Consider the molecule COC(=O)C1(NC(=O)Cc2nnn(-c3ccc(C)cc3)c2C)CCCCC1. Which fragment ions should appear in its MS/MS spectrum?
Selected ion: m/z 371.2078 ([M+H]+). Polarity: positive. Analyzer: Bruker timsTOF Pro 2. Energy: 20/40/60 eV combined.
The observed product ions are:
81.070 6 C6H9+, 91.054 2 C7H7+, 98.097 16 C6H12N+, 115.055 4, 132.081 2, 142.066 2, 143.073 9, 145.089 2, 156.102 3 C8H14NO2+, 157.089 5, 158.097 35, 160.113 12, 186.093 3, 213.114 2 C12H13N4+, 214.098 8 C12H12N3O+, 311.188 100 C18H23N4O+, 339.182 10 C19H23N4O2+, 371.208 15 C20H27N4O3+
